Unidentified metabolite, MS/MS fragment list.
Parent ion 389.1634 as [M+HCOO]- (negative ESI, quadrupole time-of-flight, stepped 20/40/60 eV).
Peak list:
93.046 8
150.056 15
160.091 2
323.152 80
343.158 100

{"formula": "C18H21FN4O2", "name": "N-{[(2S,4S)-4-fluoro-1-[(pyrimidin-5-yl)methyl]pyrrolidin-2-yl]methyl}-3-(hydroxymethyl)benzamide", "smiles": "O=C(NCC1CC(F)CN1Cc1cncnc1)c1cccc(CO)c1"}
